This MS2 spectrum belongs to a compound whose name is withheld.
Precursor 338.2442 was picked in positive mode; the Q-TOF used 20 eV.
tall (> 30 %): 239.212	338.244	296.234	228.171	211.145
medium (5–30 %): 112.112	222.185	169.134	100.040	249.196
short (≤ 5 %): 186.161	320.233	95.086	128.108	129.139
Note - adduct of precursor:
[M+H]+
Predicted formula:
C18H31N3O3
Enter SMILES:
CC(=O)NCC(=O)NCC1CCC(NC(=O)CC2CCCC2)CC1
Name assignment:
2-acetamido-N-{[(1r,4r)-4-(2-cyclopentylacetamido)cyclohexyl]methyl}acetamide
